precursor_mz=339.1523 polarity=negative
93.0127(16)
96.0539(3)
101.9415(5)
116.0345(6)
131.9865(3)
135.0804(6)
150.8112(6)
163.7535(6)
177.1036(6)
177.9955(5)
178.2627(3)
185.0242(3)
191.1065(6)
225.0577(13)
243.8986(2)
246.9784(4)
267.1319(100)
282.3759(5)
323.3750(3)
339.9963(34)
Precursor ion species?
[M-H]-
Which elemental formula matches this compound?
C17H22F2N2O3
Major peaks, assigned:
267.1319 C14H17F2N2O-, 177.1036 C10H13N2O-, 93.0127 C6H2F-
Present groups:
amide, methoxy, benzene ring, aryl fluoride
Structure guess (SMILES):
COCC(=O)NC(C(=O)NC1CC1c1ccc(F)cc1F)C(C)C
MS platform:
Bruker timsTOF Pro 2
Energy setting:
stepped 20/40/60 eV
CCS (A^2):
202.5
